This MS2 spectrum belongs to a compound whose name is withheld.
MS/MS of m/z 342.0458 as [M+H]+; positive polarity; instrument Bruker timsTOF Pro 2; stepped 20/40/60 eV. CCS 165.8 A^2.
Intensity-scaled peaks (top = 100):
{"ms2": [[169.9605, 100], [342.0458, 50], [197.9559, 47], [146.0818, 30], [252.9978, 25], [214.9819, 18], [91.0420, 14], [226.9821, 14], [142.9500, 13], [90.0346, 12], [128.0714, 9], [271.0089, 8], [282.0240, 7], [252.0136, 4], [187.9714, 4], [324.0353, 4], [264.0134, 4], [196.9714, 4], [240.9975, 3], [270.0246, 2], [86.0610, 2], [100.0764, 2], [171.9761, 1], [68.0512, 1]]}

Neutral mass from [M+H]+: 342.0458 - 1.0073 = 341.0385 Da.
Elemental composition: C13H16BrN3O3, +3.0 ppm, RDBE 7.
Key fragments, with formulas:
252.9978 C10H10BrN2O+, loss of C3H7NO2
226.9821 C8H8BrN2O+, loss of C5H9NO2
214.9819 C7H8BrN2O+, loss of C6H9NO2
197.9559 C7H5BrNO+, loss of C6H12N2O2
169.9605 C6H5BrN+, loss of C7H12N2O3
91.0420 C6H5N+, loss of C7H12BrN2O3
90.0346 C6H4N+, loss of C7H13BrN2O3
Observed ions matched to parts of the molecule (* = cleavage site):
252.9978 *C1CN(C(=O)c2nc(C)ccc2Br)C1
214.9819 *N(*)C(=O)c1nc(C)ccc1Br
197.9559 *C(=O)c1nc(C)ccc1Br
169.9605 *c1nc(C)ccc1Br
Hence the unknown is COCC(=O)NC1CN(C(=O)c2nc(C)ccc2Br)C1, corresponding to C13H16BrN3O3.
